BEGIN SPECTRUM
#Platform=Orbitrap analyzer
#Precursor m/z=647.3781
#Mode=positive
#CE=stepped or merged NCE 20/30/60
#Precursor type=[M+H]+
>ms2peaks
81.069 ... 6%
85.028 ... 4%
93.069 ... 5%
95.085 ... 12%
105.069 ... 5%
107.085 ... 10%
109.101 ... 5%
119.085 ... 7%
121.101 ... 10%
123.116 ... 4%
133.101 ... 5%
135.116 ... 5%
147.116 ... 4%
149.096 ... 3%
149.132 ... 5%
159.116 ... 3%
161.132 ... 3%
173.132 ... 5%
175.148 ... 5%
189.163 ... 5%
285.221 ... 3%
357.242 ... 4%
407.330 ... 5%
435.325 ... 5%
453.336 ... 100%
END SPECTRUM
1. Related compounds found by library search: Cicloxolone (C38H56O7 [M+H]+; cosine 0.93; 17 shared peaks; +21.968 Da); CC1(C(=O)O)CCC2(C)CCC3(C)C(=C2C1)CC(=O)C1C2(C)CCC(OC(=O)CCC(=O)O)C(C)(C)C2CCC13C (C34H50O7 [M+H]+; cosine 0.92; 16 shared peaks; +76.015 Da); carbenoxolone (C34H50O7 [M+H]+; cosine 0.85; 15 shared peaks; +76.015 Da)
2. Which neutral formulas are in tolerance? C36H54O10 (-1.4 ppm), C29H59O13P (+2.3 ppm), C33H54F4N4S2 (-2.8 ppm), C35H55ClN4O3S (+3.8 ppm), C37H52F2O7 (+4.2 ppm); 209 CHNOPSFCl formulas within 5 ppm
3. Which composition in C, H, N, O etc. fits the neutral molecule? C36H54O10
4. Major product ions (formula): 453.336 C30H45O3+, 121.101 C9H13+, 119.085 C9H11+, 107.085 C8H11+, 95.085 C7H11+
5. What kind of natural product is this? Terpenoids > Triterpenoids > Oleanane triterpenoids
6. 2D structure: CC1(C(=O)O)CCC2(C)CCC3(C)C(=CC(=O)C4C5(C)CCC(OC6OC(C(=O)O)C(O)C(O)C6O)C(C)(C)C5CCC43C)C2C1
7. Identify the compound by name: Monoglucuronylglycyrrhetinic acid
8. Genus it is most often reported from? Glycyrrhiza
